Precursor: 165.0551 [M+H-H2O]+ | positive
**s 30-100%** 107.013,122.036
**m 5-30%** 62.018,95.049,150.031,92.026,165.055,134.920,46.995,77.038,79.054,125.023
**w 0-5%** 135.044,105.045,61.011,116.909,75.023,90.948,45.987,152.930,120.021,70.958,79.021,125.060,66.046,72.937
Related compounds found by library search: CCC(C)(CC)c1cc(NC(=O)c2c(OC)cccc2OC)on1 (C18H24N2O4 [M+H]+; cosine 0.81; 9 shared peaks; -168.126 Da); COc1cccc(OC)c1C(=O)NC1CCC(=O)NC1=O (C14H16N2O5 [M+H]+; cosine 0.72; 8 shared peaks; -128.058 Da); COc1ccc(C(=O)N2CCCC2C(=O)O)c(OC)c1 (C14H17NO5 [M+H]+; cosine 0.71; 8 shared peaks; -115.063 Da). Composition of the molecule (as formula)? C9H10O4. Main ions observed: 122.036 C7H6O2+, 107.013 C6H3O2+, 95.049 C6H7O+. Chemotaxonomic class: Benzenoids > Benzene and substituted derivatives > Benzoic acids and derivatives. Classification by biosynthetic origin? Shikimates and Phenylpropanoids; Phenolic acids (C6-C1); Simple phenolic acids. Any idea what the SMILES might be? COc1cccc(OC)c1C(=O)O. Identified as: 2,6-DIMETHOXYBENZOIC ACID. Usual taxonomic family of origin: Hypoxidaceae. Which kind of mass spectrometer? Orbitrap ID-X. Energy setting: NCE 45.
